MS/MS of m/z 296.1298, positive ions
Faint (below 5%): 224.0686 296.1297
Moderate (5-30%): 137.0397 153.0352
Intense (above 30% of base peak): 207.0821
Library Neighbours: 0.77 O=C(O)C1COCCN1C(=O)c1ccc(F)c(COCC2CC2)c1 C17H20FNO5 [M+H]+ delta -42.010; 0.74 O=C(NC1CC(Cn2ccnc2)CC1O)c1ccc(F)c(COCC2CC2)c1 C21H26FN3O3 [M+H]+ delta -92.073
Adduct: [M+H]+
Neutral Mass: 295.1220
Formula: C15H18FNO4
Fragments: 207.0821 C12H12FO2+; 153.0352 C8H6FO2+; 137.0397 C8H6FO+
Smiles: CN(CC(=O)O)C(=O)c1ccc(F)c(COCC2CC2)c1
Name: 2-(1-{3-[(cyclopropylmethoxy)methyl]-4-fluorophenyl}-N-methylformamido)acetic acid
Instrument: Bruker timsTOF Pro 2
Collision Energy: 20 eV
Ccs: 171.5
